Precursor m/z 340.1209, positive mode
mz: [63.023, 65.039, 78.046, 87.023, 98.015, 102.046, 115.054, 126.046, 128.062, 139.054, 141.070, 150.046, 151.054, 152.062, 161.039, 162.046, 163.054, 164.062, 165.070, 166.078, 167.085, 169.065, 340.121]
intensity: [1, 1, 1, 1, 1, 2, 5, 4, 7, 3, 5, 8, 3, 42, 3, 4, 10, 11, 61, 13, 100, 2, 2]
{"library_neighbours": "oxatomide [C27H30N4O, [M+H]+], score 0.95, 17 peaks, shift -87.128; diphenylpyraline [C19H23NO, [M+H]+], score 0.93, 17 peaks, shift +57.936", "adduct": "[M+H]+", "neutral_mass": "339.1138", "formula": "C19H18ClN3O", "precursor_ion": "C19H19ClN3O+", "fragments": "167.085 C13H11+, 166.078 C13H10+, 165.070 C13H9+, 164.062 C13H8+, 163.054 C13H7+", "rdbe": "12", "smiles": "Cc1c(Cl)c(C(=O)NC(c2ccccc2)c2ccccc2)nn1C", "instrument": "Orbitrap ID-X, MSn scans merged into one pseudo-MS2", "collision_energy": "NCE 15/20/40/60 merged"}
